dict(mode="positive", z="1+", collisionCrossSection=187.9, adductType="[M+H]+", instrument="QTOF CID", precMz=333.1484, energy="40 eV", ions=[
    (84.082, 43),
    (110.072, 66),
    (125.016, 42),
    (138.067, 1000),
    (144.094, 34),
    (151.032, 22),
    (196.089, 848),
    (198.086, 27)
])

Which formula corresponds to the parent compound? C17H21ClN4O
Moieties: urea, benzene ring, piperidine, pyrazole, aryl chloride
Proposed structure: c1(C2CCN(C(=O)Nc3cc(C)n(C)n3)CC2)cccc(Cl)c1
